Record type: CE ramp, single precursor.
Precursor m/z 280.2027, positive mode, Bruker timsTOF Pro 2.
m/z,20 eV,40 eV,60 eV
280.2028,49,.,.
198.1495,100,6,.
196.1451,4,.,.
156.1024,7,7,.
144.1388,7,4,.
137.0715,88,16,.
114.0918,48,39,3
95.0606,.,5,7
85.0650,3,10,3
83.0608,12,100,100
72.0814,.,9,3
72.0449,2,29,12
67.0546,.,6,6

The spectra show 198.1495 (C11H20NO2+) as the strongest signal at low energy, with 83.0608 (C4H7N2+) taking its place at high energy.
1. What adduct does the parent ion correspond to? [M+H]+
2. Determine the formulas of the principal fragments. 198.1495 C11H20NO2+, 137.0715 C7H9N2O+, 114.0918 C6H12NO+, 83.0608 C4H7N2+
3. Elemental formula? C15H25N3O2
4. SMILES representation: Cc1cnn(CCC(=O)N(C(C)C)C2CCOCC2)c1
